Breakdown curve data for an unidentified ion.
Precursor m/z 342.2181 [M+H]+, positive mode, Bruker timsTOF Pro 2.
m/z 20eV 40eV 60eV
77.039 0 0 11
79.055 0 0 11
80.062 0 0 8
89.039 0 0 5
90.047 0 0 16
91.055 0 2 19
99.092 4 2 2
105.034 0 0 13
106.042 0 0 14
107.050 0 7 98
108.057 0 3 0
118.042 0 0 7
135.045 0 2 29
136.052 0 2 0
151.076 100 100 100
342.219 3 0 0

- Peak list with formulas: 151.076 C9H11O2+, 135.045 C8H7O2+, 107.050 C7H7O+, 105.034 C7H5O+, 91.055 C7H7+, 90.047 C7H6+, 79.055 C6H7+, 77.039 C6H5+
- What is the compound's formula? C20H27N3O2
- Inferred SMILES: COc1ccc(CN2CCN(CCc3ccncc3)CC2)cc1OC
